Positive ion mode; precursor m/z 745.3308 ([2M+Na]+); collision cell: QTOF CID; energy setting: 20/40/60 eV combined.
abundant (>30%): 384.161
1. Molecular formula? C20H27NO3S
2. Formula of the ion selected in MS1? C40H54N2NaO6S2+
